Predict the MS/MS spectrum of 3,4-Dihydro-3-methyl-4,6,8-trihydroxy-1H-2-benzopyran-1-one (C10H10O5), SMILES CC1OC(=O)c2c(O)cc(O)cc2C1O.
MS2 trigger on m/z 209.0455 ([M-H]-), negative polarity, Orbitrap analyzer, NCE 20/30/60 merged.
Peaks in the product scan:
FAINT at m/z 41.0031 [C2HO-], 65.0394 [C5H5-], 67.0186 [C4H3O-], 109.0294 [C6H5O2-].
MODERATE at m/z 93.0344 [C6H5O-], 97.0293, 121.0294 [C7H5O2-], 137.0244 [C7H5O3-].
INTENSE at m/z 95.0137, 165.0190 [C8H5O4-], 209.0451 [C10H9O5-].
